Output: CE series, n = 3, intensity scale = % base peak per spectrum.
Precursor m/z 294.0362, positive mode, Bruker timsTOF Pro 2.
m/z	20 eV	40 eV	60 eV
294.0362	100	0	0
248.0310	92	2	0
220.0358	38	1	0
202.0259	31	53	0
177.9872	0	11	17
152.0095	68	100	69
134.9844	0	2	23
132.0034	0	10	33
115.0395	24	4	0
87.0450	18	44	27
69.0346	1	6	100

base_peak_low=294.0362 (C9H10F2N3O4S+); base_peak_high=69.0346 (C4H5O+)
Question: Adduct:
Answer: [M+H]+
Question: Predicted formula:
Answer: C9H9F2N3O4S
Question: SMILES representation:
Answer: O=C(O)C1CCC(C(=O)Nc2nnc(C(F)F)s2)O1
